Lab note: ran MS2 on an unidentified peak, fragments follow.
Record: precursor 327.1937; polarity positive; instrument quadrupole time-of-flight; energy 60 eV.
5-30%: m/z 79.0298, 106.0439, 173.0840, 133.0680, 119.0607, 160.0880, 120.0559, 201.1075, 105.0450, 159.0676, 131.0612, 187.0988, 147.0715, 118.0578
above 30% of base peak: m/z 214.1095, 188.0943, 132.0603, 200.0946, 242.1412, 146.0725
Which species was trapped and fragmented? [M+H]+
Neutral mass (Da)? 326.1855
m/z 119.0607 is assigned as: C7H7N2+
Deduce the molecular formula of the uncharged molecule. C17H22N6O
Top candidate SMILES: Cc1ccn(-c2ccc(N3CCCC(N4CCCC4=O)C3)nn2)n1
